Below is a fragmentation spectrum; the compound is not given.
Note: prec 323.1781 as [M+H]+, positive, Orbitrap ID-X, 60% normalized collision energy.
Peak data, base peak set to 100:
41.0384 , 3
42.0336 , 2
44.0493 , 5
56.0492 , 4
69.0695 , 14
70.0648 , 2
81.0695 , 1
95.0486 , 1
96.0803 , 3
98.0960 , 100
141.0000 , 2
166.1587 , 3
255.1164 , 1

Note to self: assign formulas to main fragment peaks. 98.0960 C6H12N+; 69.0695 C5H9+; 56.0492 C3H6N+; 44.0493 C2H6N+. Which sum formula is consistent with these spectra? C17H26N2O2S. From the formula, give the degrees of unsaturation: 6. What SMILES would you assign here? C1CC(CNS(=O)(=O)c2ccccc2)CCN1C1CCCC1.
